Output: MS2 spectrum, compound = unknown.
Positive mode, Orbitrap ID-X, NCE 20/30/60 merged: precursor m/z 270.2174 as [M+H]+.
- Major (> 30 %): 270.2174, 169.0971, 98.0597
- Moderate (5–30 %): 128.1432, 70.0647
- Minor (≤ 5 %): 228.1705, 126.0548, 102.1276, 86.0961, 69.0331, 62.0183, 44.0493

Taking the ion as [M+H]+, the neutral mass is 270.2174 - 1.0073 = 269.2101 Da.
Searched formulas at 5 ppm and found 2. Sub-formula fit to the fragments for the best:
C14H27N3O2 -0.8 ppm, 99%
C7H24FN9O +5.0 ppm, 4%
With C14H27N3O2, the peak at m/z 169.0971 becomes C8H13N2O2+; with C7H24FN9O it stays unassigned.
On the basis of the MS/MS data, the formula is C14H27N3O2 (-0.8 ppm; 3 rings and double bonds).
Fragments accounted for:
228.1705 C11H22N3O2+, loss of propene (C3H6)
169.0971 C8H13N2O2+, loss of C6H15N
128.1432 C8H18N+, loss of C6H10N2O2
102.1276 C6H16N+, loss of C8H12N2O2
98.0597 C5H8NO+, loss of C9H20N2O
86.0961 C5H12N+, loss of C9H16N2O2
70.0647 C4H8N+, loss of C10H20N2O2; pyrrolinium (proline/pyrrolidine immonium)
69.0331 C4H5O+, loss of C10H23N3O
Thus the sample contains pramiracetam (C14H27N3O2), drawn as CC(C)N(CCNC(=O)CN1CCCC1=O)C(C)C.
Compound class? Organic acids and derivatives > Carboxylic acids and derivatives > Amino acids, peptides, and analogues
